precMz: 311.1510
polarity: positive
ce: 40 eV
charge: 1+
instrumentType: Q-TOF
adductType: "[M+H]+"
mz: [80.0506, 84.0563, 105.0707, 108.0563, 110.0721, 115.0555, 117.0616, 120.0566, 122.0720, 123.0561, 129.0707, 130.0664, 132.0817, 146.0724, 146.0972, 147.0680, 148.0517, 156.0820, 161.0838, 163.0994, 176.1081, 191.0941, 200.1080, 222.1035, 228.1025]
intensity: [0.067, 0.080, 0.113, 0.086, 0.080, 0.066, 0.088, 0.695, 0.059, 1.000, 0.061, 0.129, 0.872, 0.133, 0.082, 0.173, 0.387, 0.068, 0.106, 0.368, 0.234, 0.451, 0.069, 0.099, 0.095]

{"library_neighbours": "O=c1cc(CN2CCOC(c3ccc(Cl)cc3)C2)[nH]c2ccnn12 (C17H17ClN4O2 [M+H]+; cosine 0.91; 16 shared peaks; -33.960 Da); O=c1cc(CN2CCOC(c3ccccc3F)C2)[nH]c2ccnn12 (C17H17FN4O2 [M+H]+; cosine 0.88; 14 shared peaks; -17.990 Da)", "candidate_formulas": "C11H24Cl2N6 (-0.7 ppm), C14H19FN4O3 (-1.3 ppm), C17H18N4O2 (+2.4 ppm); 31 CHNOPSFCl formulas within 10 ppm", "formula": "C17H18N4O2", "fragments": "191.0941 C9H11N4O+, 132.0817 C9H10N+, 120.0566 C6H6N3+", "smiles": "O=c1cc(CN2CCOC(c3ccccc3)C2)[nH]c2ccnn12"}
